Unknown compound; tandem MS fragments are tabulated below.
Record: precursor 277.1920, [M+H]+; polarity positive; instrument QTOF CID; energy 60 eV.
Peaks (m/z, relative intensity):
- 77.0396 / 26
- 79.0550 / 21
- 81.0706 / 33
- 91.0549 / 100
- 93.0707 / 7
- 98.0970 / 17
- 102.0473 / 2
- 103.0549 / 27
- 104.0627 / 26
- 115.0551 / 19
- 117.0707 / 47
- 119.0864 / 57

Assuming [M+H]+, what neutral mass results? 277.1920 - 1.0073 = 276.1847 Da.
Only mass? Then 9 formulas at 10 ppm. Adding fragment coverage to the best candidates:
C16H24N2O2 +3.4 ppm, 100%
C9H21FN8O +9.0 ppm, 28%
C11H22F2N6 -9.7 ppm, 28%
Result: C16H24N2O2 explains the most MS/MS signal at +3.4 ppm, RDBE 6.
Main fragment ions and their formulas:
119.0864 C9H11+, loss of C7H14N2O2
117.0707 C9H9+, loss of C7H16N2O2
103.0549 C8H7+, loss of C8H18N2O2
91.0549 C7H7+, loss of C9H18N2O2; benzyl/tropylium
81.0706 C6H9+, loss of C10H16N2O2
Fragmentation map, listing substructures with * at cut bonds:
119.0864 *C(C)c1ccccc1C
117.0707 *C(C)c1ccccc1C
91.0549 *c1ccccc1C
81.0706 *C1CCCCC1*
Spectrum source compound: Cc1ccccc1C(C)NC(=O)NC1CCCCC1O, C16H24N2O2.
